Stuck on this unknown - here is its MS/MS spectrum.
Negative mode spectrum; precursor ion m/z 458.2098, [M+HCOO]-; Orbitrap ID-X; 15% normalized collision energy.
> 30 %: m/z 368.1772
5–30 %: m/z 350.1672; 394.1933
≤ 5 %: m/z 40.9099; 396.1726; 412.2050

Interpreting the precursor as [M+HCOO]- gives M = 458.2098 - 44.9982, i.e. 413.2116 Da.
Allowing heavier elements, C21H28BN3O5 fits at -1.5 ppm (RDBE 10).
Annotated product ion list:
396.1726 C20H23BN3O5-, loss of C2H6O2
394.1933 C21H25BN3O4-, loss of CH4O3
368.1772 C19H23BN3O4-, loss of C3H6O3
350.1672 C19H21BN3O3-, loss of C3H8O4
Q: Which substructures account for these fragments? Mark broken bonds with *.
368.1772 *C(NC(=O)c1cccc(-c2ccccc2)n1)C(=O)NC(CC(C)C)B(O)O
Class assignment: Organic acids and derivatives > Carboxylic acids and derivatives > Amino acids, peptides, and analogues
Matched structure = Delanzomib, C21H28BN3O5, c1ccc(-c2cccc(C(=O)NC(C(=O)NC(CC(C)C)B(O)O)C(C)O)n2)cc1
